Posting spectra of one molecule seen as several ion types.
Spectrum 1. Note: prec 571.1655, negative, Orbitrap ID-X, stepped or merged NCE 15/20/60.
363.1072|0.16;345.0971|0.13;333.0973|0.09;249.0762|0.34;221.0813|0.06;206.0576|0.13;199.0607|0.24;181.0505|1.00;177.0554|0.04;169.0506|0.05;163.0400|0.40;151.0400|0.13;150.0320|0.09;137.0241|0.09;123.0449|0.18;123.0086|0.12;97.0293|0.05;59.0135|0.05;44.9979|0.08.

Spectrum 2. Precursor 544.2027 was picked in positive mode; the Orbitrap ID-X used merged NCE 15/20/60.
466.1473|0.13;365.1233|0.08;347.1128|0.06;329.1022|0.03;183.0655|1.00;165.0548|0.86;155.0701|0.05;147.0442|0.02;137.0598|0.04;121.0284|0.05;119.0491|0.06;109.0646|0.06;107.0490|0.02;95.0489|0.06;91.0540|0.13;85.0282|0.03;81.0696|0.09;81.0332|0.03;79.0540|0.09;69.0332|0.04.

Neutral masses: 526.1673 from 571.1655 as [M+HCOO]-, 526.1689 from 544.2027 as [M+NH4]+.
Q: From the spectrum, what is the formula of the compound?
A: C24H30O13
Q: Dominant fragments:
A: from the [M+HCOO]- precursor, 249.0762 C13H13O5-, 199.0607 C9H11O5-, 181.0505 C9H9O4-, 163.0400 C9H7O3-, 123.0449 C7H7O2-
Q: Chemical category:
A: Hydrolyzable tannins
Q: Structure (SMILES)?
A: COc1ccc(C(=O)OC2C3C=COC(OC4OC(CO)C(O)C(O)C4O)C3C3(CO)OC23)cc1OC
Q: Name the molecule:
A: 6-O-Veratroylcatalpol
